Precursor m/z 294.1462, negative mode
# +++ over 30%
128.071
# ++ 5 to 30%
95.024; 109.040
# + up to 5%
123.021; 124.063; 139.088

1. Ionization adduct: [M-H]-
2. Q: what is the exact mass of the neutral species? 295.1532
3. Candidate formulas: C14H21N3O4 (+0.9 ppm), C15H17N7 (-3.6 ppm), C17H20F3N (-4.4 ppm); 19 CHNOPSFCl formulas within 10 ppm
4. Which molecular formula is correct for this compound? C14H21N3O4
5. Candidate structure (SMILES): CC(C)c1noc(CCC(=O)N2CCC(C)(C(=O)O)C2)n1
6. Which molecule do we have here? 3-methyl-1-{3-[3-(propan-2-yl)-1,2,4-oxadiazol-5-yl]propanoyl}pyrrolidine-3-carboxylic acid
7. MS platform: Bruker timsTOF Pro 2
8. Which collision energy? 40 eV
9. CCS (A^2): 191.2
